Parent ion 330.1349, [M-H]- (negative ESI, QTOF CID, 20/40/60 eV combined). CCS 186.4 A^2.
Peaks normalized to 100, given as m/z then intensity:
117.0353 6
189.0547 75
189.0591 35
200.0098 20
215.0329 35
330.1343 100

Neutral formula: C18H21NO5. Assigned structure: COc1ccc2c(CC(=O)N3CC(C)OC(C)C3)cc(=O)oc2c1.
